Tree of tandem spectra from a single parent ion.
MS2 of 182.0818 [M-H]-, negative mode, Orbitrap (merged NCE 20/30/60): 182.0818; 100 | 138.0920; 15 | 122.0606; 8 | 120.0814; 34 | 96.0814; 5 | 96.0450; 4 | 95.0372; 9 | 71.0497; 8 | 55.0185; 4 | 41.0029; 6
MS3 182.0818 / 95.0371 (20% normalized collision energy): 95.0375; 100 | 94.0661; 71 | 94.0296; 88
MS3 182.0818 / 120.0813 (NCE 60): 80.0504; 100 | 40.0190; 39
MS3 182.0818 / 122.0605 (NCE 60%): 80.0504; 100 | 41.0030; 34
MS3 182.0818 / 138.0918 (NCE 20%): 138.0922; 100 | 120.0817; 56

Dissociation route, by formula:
C9H12NO3-, minus C4H7O2 gives C5H5NO-
C9H12NO3-, minus CH2O3 gives C8H10N-
C9H12NO3-, minus C2H4O2 gives C7H8NO-
C9H12NO3-, minus CO2 gives C8H12NO-
FORMULA: C9H13NO3
SMILES: Cc1noc(C)c1C(C)CC(=O)O
NAME: 3-(dimethyl-1,2-oxazol-4-yl)butanoic acid
